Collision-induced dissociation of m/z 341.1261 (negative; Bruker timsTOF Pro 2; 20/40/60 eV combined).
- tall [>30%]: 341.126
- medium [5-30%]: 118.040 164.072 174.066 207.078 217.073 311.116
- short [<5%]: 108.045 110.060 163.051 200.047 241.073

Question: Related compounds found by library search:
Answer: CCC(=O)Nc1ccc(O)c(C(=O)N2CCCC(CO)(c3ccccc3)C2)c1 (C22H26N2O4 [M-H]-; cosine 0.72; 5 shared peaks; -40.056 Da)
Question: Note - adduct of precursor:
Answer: [M-H]-
Question: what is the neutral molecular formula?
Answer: C17H18N4O4
Question: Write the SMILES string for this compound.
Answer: O=C(CCc1nc(-c2ccccn2)no1)NC(CCO)c1ccco1
